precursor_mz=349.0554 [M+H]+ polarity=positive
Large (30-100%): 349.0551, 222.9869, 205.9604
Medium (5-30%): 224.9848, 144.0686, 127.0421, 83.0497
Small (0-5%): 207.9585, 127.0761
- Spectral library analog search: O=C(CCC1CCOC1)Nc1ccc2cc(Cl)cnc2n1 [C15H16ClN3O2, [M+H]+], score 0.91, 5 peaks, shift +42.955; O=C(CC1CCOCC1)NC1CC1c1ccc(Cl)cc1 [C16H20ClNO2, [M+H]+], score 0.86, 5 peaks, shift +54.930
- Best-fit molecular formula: C16H17BrN2O2
- Give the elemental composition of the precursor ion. C16H18BrN2O2+
- Which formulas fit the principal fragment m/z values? 222.9869 C9H8BrN2+, 205.9604 C9H5BrN+, 83.0497 C5H7O+
- What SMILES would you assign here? O=C(CC1CCOCC1)Nc1nccc2cc(Br)ccc12
- Instrument: Bruker timsTOF Pro 2
- Which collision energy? 20/40/60 eV combined
- Collision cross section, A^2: 176.3
